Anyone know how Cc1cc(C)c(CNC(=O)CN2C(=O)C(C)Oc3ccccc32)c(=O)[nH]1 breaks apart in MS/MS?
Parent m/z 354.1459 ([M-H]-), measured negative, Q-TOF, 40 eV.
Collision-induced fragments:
{"m_z": [120.0462, 130.0666, 201.0667, 148.0403, 191.0832, 122.0608, 118.0301, 162.0544, 219.0789, 134.0612, 147.0556, 151.0851], "RelativeIntensity": [100, 82, 57, 48, 40, 31, 21, 18, 18, 13, 13, 10]}
CCS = 179.2
